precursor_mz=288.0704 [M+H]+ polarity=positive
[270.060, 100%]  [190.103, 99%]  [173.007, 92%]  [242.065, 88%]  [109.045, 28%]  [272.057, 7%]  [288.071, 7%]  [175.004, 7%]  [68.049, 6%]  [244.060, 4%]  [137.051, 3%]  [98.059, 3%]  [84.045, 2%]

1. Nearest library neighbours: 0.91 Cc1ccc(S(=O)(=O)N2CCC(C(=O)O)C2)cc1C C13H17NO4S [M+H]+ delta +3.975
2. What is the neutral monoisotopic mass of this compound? 287.0628
3. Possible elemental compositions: C12H14FNO4S (+1.3 ppm), C8H13N7OS2 (+2.9 ppm), C7H18ClN5OS2 (-3.5 ppm), C7H17N3O5S2 (+7.5 ppm); 37 CHNOPSFCl formulas within 10 ppm
4. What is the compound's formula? C12H14FNO4S
5. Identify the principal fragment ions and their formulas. 270.060 C12H13FNO3S+; 242.065 C11H13FNO2S+; 173.007 C7H6FO2S+; 109.045 C7H6F+; 68.049 C4H6N+
6. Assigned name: 1-(4-fluoro-2-methylbenzenesulfonyl)pyrrolidine-3-carboxylic acid
7. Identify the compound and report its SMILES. Cc1cc(F)ccc1S(=O)(=O)N1CCC(C(=O)O)C1
8. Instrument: Bruker timsTOF Pro 2
9. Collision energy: 20 eV
10. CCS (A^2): 155.0
